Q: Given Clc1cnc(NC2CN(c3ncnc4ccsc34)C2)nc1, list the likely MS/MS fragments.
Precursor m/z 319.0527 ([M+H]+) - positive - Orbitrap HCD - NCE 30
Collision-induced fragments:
mz,intensity
319.0522,382
302.0261,55
190.0432,999
178.0432,41
168.0321,588
166.0432,248
165.0354,29
164.0275,96
154.0164,163
152.0274,92
84.0554,24
